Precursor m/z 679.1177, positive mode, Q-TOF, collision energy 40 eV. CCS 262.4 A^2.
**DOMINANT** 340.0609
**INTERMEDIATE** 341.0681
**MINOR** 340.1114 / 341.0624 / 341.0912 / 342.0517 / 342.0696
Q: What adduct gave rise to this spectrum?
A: [2M+H]+
Q: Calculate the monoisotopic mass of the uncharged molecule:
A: 339.0541
Q: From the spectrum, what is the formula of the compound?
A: C15H15Cl2N3O2
